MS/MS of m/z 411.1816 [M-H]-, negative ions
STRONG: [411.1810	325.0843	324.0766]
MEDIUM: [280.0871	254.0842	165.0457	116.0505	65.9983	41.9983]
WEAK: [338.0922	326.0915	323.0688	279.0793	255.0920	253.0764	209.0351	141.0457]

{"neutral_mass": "412.1899", "candidate_formulas": "C16H29F5O6 (+1.1 ppm), C25H24N4O2 (-2.5 ppm), C17H26ClFN8O (-3.2 ppm), C25H29FO2S (+4.0 ppm); 60 CHNOPSFCl formulas within 5 ppm", "formula": "C25H24N4O2", "precursor_ion": "C25H23N4O2-", "class": "Indoles and derivatives / N-alkylindoles", "smiles": "CN(C)CCCn1cc(C2=C(c3c[nH]c4ccccc34)C(=O)NC2=O)c2ccccc21", "name": "bisindolylmaleimide i", "instrument": "Orbitrap ID-X, MSn scans merged into one pseudo-MS2", "collision_energy": "merged NCE 20/40/45/60"}
